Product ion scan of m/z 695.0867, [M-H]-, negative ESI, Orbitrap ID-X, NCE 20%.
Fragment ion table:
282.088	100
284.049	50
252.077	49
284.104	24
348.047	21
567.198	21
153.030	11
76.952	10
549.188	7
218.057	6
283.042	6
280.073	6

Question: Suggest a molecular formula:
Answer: C30H28N6O6S4
Question: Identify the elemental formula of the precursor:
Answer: C30H27N6O6S4-
Question: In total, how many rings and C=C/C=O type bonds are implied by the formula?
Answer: 20
Question: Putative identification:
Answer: Chaetocin
Question: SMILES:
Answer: CN1C(=O)C23CC4(C56CC78SSC(CO)(C(=O)N7C5Nc5ccccc56)N(C)C8=O)c5ccccc5NC4N2C(=O)C1(CO)SS3
Question: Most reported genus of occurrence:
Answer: Chaetomium
